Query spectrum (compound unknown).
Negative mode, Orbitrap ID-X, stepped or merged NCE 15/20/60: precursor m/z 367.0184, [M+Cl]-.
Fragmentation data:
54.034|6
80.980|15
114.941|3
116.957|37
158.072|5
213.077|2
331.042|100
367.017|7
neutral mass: 332.0499
fragments: 331.042 C15H12ClN4OS-, 158.072 C9H8N3-, 116.957 C4H2ClS-, 114.941 C4ClS-, 80.980 C4HS-
neutral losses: ClH (hydrogen chloride) to 331.042
formula: C15H13ClN4OS
rdbe: 11
groups: amide; pyridine; thiophene; pyrazole; aryl chloride
smiles: Cn1nc(-c2ccncc2)cc1CNC(=O)c1ccc(Cl)s1
